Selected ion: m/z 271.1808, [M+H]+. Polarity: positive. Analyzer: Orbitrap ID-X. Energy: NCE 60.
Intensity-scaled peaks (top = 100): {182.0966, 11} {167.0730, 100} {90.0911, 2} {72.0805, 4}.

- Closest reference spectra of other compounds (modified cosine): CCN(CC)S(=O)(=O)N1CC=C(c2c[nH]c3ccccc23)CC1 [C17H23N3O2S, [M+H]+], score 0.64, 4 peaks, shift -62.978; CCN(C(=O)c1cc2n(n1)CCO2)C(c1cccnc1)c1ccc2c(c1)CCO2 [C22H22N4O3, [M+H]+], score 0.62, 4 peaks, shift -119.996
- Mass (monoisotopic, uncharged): 270.1732
- What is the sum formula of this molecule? C17H22N2O
- Product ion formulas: 182.0966 C13H12N+, 167.0730 C12H9N+, 72.0805 C4H10N+
- What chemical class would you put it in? Benzene and substituted derivatives / Benzylethers
- Structure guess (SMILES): CN(C)CCOC(C)(c1ccccc1)c1ccccn1
- Name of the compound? UNII-WC177DTO9Q
